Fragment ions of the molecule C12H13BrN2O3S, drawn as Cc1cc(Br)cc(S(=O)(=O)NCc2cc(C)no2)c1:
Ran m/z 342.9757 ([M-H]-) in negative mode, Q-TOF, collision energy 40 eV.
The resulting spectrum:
- > 30 %: 78.9186 [Br-] 247.9392 [C7H7BrNO2S-]
- 5–30 %: 184.9570 232.9281 [C7H6BrO2S-]
Collision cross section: 168.9
